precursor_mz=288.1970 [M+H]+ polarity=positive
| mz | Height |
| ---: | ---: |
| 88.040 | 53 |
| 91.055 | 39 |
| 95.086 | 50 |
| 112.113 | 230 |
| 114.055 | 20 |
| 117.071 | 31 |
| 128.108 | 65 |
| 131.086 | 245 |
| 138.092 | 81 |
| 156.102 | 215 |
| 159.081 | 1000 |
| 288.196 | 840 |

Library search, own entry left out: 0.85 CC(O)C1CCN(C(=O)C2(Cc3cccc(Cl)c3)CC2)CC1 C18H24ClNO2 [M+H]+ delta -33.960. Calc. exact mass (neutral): 287.1885. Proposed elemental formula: C18H25NO2. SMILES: O=C(N1CCCC(CO)CC1)C1(Cc2ccccc2)CC1. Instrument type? Bruker timsTOF Pro 2. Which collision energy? 20 eV.
